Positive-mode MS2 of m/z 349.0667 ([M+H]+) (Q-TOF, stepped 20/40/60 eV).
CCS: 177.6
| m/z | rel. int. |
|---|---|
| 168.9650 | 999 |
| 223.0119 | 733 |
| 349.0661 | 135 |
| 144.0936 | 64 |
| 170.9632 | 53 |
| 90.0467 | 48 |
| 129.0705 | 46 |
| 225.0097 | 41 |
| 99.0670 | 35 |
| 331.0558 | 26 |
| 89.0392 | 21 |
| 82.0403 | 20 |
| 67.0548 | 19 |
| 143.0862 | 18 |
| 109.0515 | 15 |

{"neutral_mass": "348.0586", "precursor_ion": "C15H18BrN4O+", "fragments": "223.0119 C11H12Br+, 168.9650 C7H6Br+, 144.0936 C11H12+", "formula": "C15H17BrN4O", "rdbe": "9", "groups": "amide, benzene ring, aryl bromide", "smiles": "O=C(NCc1nnc[nH]1)C1(c2cccc(Br)c2)CCCC1"}
